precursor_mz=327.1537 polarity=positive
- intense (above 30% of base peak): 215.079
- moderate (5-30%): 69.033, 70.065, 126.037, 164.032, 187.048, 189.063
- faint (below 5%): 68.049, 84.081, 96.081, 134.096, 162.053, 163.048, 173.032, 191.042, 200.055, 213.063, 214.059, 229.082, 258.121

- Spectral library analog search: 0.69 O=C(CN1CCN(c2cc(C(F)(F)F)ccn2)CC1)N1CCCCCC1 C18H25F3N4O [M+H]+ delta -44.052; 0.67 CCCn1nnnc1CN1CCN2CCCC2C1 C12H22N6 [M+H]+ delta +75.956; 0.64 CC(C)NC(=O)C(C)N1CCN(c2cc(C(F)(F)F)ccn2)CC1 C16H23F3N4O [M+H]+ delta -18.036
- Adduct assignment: [M+H]+
- Candidate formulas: C14H17F3N6 (-0.8 ppm), C9H23N6O5P (-1.0 ppm), C11H24ClFN6S (+2.6 ppm), C19H22N2OS (+3.5 ppm), C9H20F2N8OS (+4.7 ppm); 20 CHNOPSFCl formulas within 5 ppm
- Molecular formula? C14H17F3N6
- Mass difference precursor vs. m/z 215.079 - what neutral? C4H8N4
- In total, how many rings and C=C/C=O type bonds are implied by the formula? 8
- Predicted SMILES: FC(F)(F)c1ccc(N2CCN(CCn3ccnn3)CC2)nc1
- Compound: 1-[2-(1H-1,2,3-triazol-1-yl)ethyl]-4-[5-(trifluoromethyl)pyridin-2-yl]piperazine
- MS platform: Orbitrap ID-X
- CE: NCE 60
